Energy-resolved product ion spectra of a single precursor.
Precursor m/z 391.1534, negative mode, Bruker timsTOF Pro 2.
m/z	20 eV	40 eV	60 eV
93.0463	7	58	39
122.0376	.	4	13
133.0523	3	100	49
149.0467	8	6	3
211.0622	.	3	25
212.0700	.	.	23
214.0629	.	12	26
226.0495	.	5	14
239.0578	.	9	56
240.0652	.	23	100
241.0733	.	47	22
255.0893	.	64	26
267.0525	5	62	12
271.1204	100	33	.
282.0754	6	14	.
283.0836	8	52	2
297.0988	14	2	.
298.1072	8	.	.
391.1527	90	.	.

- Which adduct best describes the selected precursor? [M-H]-
- Peak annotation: 297.0988 C15H13N4O3-, 283.0836 C14H11N4O3-, 271.1204 C14H15N4O2-, 255.0893 C13H11N4O2-, 214.0629 C11H8N3O2-, 212.0700 C13H10NO2-, 211.0622 C11H7N4O-, 133.0523 C6H5N4-
- Composition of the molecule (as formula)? C20H20N6O3
- What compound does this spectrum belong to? 7-(3,4-dimethoxyphenyl)-5-methyl-N-(pyridin-2-yl)-4H,7H-[1,2,4]triazolo[1,5-a]pyrimidine-6-carboxamide
- Structure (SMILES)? COc1ccc(C2C(C(=O)Nc3ccccn3)=C(C)Nc3ncnn32)cc1OC
